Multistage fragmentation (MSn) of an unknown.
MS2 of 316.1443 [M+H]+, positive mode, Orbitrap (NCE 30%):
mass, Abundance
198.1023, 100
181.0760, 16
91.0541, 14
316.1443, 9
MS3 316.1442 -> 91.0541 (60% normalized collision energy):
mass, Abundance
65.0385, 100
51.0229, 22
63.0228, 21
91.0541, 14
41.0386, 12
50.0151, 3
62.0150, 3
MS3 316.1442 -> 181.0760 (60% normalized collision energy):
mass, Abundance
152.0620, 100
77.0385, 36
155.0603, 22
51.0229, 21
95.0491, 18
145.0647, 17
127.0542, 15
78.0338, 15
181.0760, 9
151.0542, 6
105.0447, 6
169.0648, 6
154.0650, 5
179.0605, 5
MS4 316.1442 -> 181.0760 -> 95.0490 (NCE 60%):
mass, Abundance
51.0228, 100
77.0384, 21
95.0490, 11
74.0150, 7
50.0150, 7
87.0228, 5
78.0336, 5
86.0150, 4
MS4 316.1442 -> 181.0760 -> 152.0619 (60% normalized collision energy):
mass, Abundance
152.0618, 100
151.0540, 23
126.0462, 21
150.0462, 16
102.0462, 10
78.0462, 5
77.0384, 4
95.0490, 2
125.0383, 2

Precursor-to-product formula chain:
C20H18N3O+ -(C13H11N3O)-> C7H7+
C20H18N3O+ -(C8H9NO)-> C12H9N2+ -(HN2)-> C12H8+
formula: C20H17N3O
smiles: O=C(Cc1ccccc1)NN=C(c1ccccc1)c1cccnc1
name: 2-phenyl-N'-[phenyl(3-pyridinyl)methylene]acetohydrazide
